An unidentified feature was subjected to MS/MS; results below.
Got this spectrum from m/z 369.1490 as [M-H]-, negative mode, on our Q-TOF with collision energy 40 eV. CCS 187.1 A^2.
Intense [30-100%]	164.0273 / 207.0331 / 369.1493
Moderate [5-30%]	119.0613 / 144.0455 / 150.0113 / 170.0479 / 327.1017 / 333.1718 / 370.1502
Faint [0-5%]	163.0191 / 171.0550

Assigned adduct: [M-H]-. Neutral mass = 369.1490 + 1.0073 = 370.1563 Da.
Within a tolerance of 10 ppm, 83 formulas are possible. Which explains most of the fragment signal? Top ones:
C20H23ClN4O +0.6 ppm, 94%
C19H23N4O2P +1.1 ppm, 88%
C18H28ClN2O2P -3.8 ppm, 91%
Looks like C20H23ClN4O is the answer: fragments fit, +0.6 ppm, RDBE 11.
Given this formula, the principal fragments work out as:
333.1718 C20H21N4O-, loss of hydrogen chloride (ClH)
327.1017 C17H16ClN4O-, loss of propene (C3H6)
207.0331 C10H8ClN2O-, loss of C10H14N2
164.0273 C9H7ClN-, loss of C11H15N3O
150.0113 C8H5ClN-, loss of C12H17N3O
119.0613 C7H7N2-, loss of C13H15ClN2O
Fragment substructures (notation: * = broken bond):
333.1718 *c1cccc2[nH]cc(CC(=O)NC3CCCc4cn(C(C)C)nc43)c12
327.1017 *n1cc2c(n1)C(NC(=O)Cc1c[nH]c3cccc(Cl)c13)CCC2
207.0331 *NC(=O)Cc1c[nH]c2cccc(Cl)c12
164.0273 *Cc1c[nH]c2cccc(Cl)c12
Structure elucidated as C(C(=O)NC1CCCc2cn(C(C)C)nc21)c1c[nH]c2cccc(Cl)c12; its formula is C20H23ClN4O.
